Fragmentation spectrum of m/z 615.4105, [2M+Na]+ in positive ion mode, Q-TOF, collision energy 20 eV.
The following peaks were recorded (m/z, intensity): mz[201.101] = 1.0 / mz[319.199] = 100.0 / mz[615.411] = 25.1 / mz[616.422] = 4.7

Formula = C16H28N2O3
Smiles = COC1(C)CC(NC(=O)N2CCC3(CCOC3)C2)C1(C)C
